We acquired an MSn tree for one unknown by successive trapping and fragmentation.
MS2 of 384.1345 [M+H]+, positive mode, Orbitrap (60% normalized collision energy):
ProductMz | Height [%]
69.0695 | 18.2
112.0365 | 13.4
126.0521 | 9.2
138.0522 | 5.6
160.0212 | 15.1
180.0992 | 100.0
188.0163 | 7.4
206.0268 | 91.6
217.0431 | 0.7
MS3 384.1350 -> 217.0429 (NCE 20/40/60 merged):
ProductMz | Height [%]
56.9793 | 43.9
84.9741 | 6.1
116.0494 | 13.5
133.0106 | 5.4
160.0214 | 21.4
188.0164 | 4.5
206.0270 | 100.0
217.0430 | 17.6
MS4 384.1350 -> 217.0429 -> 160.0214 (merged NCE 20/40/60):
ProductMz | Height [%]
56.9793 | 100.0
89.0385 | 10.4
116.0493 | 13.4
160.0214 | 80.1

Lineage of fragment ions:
C18H21F3N3OS+ -(C7H12F3N)-> C11H9N2OS+ -(C2H3NO)-> C9H6NS+
- What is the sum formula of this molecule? C18H20F3N3OS
- Best-matching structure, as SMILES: O=C(NCC1CCN(CC(F)(F)F)CC1)c1csc(-c2ccccc2)n1
